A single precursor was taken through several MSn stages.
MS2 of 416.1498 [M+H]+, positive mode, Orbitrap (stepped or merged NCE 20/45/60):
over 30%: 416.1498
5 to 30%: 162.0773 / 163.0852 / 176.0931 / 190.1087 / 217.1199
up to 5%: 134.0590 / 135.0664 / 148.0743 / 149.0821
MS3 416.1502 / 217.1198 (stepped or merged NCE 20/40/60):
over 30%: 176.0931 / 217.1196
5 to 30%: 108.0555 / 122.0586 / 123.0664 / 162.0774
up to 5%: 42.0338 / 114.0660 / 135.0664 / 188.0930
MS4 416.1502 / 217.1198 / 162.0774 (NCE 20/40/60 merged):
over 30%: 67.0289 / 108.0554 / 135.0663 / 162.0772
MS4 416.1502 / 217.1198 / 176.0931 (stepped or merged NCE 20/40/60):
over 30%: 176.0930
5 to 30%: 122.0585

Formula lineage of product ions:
C18H22N7O3S+, minus C8H9NO3S gives C10H13N6+, minus C3H5N gives C7H8N5+
C18H22N7O3S+, minus C8H9NO3S gives C10H13N6+, minus C2H3N gives C8H10N5+
formula	C18H21N7O3S
name	N-{4-[(4-{3-METHYL-[1,2,4]TRIAZOLO[4,3-B]PYRIDAZIN-7-YL}PIPERAZIN-1-YL)SULFONYL]PHENYL}ACETAMIDE
smiles	CC(=O)Nc1ccc(S(=O)(=O)N2CCN(c3cnn4c(C)nnc4c3)CC2)cc1
